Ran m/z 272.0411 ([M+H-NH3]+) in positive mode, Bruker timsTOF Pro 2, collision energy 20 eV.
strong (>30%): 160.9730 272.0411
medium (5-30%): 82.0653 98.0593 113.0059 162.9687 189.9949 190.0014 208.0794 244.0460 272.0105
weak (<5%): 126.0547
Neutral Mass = 288.0602
Candidate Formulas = C11H16N2O3S2 (+0.5 ppm), C11H13FN2O4S (+8.2 ppm), C8H18Cl2N4OS (+8.8 ppm); 56 CHNOPSFCl formulas within 10 ppm
Formula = C11H16N2O3S2
Precursor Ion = C11H14NO3S2+
Smiles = Cc1ccc(S(=O)(=O)N2CCC(C(N)=O)CC2)s1
